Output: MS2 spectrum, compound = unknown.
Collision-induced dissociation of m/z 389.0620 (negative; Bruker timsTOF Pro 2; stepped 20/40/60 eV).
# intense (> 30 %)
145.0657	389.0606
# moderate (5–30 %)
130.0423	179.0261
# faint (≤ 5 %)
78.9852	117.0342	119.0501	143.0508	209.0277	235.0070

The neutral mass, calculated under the [M-H]- assumption, is 389.0620 + 1.0073 = 390.0693 Da.
Accurate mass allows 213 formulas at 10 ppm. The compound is C18H15FN2O5S (+1.8 ppm, 12 rings plus double bonds).
Explaining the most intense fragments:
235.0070 C11H7O4S-, loss of C7H7FN2O
209.0277 C10H9O3S-, loss of C8H5FN2O2
179.0261 C8H4FN2O2-, loss of C10H10O3S
130.0423 C9H6O-, loss of C9H8FN2O4S
Cleavage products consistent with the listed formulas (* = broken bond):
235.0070 *C(=O)c1oc2ccccc2c1CS(C)(=O)=O
209.0277 *c1oc2ccccc2c1CS(C)(=O)=O
179.0261 *C(=O)Nc1ccc(F)c(C(N)=O)c1
130.0423 *Cc1c(*)oc2ccccc12
On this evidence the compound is N-(3-carbamoyl-4-fluorophenyl)-3-(methanesulfonylmethyl)-1-benzofuran-2-carboxamide (C18H15FN2O5S), SMILES c1c(NC(=O)c2oc3ccccc3c2CS(C)(=O)=O)ccc(F)c1C(N)=O.
